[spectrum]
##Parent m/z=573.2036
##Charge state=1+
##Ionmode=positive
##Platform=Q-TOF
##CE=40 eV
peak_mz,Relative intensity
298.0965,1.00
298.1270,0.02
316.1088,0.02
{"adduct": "[2M+Na]+", "neutral_mass": "275.1070", "formula": "C14H14FN3O2"}
